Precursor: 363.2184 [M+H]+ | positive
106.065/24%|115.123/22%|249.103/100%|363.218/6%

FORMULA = C22H26N4O
FRAGMENTS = 249.103 C16H13N2O+, 115.123 C6H15N2+, 106.065 C7H8N+
RDBE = 12
NAME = N-{4-[(4-ethylpiperazin-1-yl)methyl]phenyl}-1H-indole-2-carboxamide
SMILES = CCN1CCN(Cc2ccc(NC(=O)c3cc4ccccc4[nH]3)cc2)CC1
INSTRUMENT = Bruker timsTOF Pro 2
COLLISION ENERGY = 20 eV
CCS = 204.9
